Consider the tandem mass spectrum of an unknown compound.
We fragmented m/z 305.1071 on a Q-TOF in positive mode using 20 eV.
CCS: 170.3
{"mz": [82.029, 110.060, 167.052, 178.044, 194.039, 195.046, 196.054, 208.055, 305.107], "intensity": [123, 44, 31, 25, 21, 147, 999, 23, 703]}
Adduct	[M+H]+
Formula	C14H16N4O2S
Smiles	CCc1nocc1CSc1nnc(-c2ccco2)n1CC
